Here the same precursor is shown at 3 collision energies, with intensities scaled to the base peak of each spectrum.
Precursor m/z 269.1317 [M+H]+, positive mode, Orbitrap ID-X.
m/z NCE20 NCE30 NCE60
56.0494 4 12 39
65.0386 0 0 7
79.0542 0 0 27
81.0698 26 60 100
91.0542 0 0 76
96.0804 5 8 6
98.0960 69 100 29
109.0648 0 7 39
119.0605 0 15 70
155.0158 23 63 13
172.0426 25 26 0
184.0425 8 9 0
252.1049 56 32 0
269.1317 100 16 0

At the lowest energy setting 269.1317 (C13H21N2O2S+) is the base peak; at the highest, 81.0698 (C6H9+) is.
FORMULA: C13H20N2O2S
SMILES: c1(S(=O)(=O)NC2CCCCC2N)ccc(C)cc1
